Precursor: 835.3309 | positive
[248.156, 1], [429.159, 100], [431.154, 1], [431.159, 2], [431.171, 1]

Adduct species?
[2M+Na]+
Neutral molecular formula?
C21H24F2N2O4
MS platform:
Bruker timsTOF Pro 2
Collision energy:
40 eV
CCS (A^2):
264.4
